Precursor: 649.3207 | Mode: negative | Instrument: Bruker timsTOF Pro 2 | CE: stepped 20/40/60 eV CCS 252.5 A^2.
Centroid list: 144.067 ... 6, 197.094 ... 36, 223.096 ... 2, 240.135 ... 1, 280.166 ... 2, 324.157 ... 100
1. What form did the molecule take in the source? [2M-H]-
2. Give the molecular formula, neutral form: C15H23N3O5
3. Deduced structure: CC(C)(C)c1noc(CCC(=O)N2CCOC(CC(=O)O)C2)n1
